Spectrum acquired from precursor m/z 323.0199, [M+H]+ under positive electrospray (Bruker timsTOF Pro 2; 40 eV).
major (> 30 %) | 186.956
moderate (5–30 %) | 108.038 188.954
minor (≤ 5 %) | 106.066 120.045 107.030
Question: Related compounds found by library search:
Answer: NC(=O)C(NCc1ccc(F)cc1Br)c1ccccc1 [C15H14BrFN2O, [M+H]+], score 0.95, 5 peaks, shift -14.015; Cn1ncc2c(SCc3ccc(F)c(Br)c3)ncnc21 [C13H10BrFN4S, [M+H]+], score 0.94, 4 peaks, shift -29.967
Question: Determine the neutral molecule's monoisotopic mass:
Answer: 322.0117
Question: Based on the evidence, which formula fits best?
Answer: C14H12BrFN2O
Question: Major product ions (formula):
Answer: 186.956 C7H5BrF+; 108.038 C7H5F+; 106.066 C7H8N+
Question: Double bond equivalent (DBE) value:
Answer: 9
Question: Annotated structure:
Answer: NC(=O)c1cccc(NCc2c(F)cccc2Br)c1
Question: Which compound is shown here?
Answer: 3-{[(2-bromo-6-fluorophenyl)methyl]amino}benzamide
